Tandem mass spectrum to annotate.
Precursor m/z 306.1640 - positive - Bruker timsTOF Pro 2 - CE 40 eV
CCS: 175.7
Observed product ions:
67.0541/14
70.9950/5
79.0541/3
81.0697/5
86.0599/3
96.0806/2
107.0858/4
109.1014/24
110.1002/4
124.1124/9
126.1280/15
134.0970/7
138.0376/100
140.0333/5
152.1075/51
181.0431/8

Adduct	[M+H]+
Formula	C16H23N3OS
Smiles	C1CC2CCCC2N(C(=O)NCc2csc(C3CC3)n2)C1
